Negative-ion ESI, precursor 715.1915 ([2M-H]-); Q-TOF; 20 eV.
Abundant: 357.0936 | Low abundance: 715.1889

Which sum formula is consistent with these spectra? C15H19FN2O5S
What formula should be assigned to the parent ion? C30H37F2N4O10S2-
